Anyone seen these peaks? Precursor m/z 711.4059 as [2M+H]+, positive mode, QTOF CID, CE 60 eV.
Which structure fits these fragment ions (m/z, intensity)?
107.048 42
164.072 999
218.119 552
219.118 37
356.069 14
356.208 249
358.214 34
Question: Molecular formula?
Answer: C19H25N5O2
Question: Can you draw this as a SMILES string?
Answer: O=C(COc1ccccc1CNC1CCc2ncnn2C1)NCC1CC1
